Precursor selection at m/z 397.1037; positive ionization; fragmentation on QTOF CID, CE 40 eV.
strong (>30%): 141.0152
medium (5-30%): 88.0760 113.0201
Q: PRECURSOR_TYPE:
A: [M+H]+
Q: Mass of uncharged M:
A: 396.0955
Q: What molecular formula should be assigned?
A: C18H18F2N2O4S
Q: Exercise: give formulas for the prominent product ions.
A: 141.0152 C7H3F2O+; 113.0201 C6H3F2+; 88.0760 C4H10NO+
Q: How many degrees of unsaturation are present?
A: 10
Q: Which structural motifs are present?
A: amide; sulfonamide; benzene ring; morpholine; aryl fluoride
Q: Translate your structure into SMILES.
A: O=C(NCc1ccccc1S(=O)(=O)N1CCOCC1)c1cc(F)cc(F)c1
Q: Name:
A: 3,5-difluoro-N-{[2-(morpholine-4-sulfonyl)phenyl]methyl}benzamide
